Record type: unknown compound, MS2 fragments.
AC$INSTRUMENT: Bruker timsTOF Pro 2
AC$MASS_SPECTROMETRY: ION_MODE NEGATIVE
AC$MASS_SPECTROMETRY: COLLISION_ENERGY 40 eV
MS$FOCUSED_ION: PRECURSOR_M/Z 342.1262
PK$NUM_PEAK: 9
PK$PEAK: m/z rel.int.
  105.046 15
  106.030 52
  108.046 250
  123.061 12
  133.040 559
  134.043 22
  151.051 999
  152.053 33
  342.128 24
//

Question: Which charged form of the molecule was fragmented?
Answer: [M-H]-
Question: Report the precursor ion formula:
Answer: C18H17FN3O3-
Question: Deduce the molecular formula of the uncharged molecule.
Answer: C18H18FN3O3
Question: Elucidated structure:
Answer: Cc1ccc(C(=O)NC2CC(=O)N(C)C2c2ccc(F)cc2)c(=O)[nH]1
